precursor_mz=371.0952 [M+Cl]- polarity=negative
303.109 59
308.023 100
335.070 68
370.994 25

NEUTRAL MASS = 336.1256
CANDIDATE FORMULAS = C16H26Cl2O3 (-0.3 ppm), C15H20N4O3S (+0.6 ppm), C23H16N2O (-1.4 ppm), C11H23ClF2N2O5 (-1.7 ppm), C14H24O7S (+4.5 ppm); 32 CHNOPSFCl formulas within 5 ppm
FORMULA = C15H20N4O3S
RDBE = 8
INSTRUMENT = Orbitrap ID-X
COLLISION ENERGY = 15% (normalized)
